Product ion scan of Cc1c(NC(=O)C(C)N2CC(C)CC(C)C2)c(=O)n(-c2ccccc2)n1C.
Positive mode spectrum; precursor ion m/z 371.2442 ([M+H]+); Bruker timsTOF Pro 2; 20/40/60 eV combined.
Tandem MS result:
Tall [above 30% of base peak]: [140.1441 [C9H18N+] 371.2449 [C21H31N4O2+]]
Medium [5-30%]: [240.1136 [C14H14N3O+] 258.1241 [C14H16N3O2+]]
Short [below 5%]: [137.0714 202.0985 [C11H12N3O+] 204.1136 [C11H14N3O+] 230.1292 [C13H16N3O+]]
CCS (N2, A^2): 189.6
